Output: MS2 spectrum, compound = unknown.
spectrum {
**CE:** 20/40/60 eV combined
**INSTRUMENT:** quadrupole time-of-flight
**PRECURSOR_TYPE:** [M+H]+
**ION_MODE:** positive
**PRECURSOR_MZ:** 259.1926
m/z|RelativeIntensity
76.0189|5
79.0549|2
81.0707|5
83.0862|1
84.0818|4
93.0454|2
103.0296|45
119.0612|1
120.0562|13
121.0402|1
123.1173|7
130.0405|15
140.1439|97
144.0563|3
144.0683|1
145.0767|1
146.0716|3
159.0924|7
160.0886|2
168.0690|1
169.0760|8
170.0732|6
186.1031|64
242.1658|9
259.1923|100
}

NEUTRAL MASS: 258.1844
PRECURSOR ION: C15H23N4+
FRAGMENTS: 242.1658 C15H20N3+, 186.1031 C11H12N3+, 169.0760 C11H9N2+, 159.0924 C10H11N2+, 140.1439 C9H18N+, 130.0405 C7H4N3+, 120.0562 C6H6N3+, 103.0296 C6H3N2+
NEUTRAL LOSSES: H3N (ammonia) to 242.1658
FORMULA: C15H22N4
RDBE: 7
GROUPS: secondary amine; aniline nitrogen; nitrile; pyridine; piperidine
SMILES: CC1(C)CC(Nc2ncccc2C#N)CC(C)(C)N1
